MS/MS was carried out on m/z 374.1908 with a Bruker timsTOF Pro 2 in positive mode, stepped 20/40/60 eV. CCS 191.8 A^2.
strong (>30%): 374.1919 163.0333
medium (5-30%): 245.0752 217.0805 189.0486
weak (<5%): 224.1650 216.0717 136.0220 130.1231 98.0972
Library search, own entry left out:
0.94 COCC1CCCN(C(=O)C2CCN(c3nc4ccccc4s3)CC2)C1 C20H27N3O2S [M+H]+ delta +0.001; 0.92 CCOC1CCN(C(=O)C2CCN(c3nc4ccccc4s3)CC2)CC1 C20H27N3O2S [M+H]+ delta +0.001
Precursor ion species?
[M+H]+
Monoisotopic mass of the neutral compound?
373.1824
Deduce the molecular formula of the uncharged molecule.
C20H27N3O2S
What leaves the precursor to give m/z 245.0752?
C7H15NO
Structure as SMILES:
COCC1CCN(C(=O)C2CCN(c3nc4ccccc4s3)CC2)CC1
Compound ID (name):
2-{4-[4-(methoxymethyl)piperidine-1-carbonyl]piperidin-1-yl}-1,3-benzothiazole
